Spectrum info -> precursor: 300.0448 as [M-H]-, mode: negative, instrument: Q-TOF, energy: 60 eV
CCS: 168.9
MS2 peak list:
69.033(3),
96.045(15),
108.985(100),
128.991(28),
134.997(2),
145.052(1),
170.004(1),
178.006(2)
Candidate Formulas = C13H13ClFNO4 (+1.2 ppm), C10H15F3NO2PS (+2.5 ppm), C9H14F3N3OS2 (-3.2 ppm), C13H14Cl2FN3 (-9.3 ppm); 55 CHNOPSFCl formulas within 10 ppm
Formula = C13H13ClFNO4
Smiles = O=C(c1ccc(Cl)cc1F)N1CCC(O)(C(=O)O)CC1
Name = 1-(4-chloro-2-fluorobenzoyl)-4-hydroxypiperidine-4-carboxylic acid
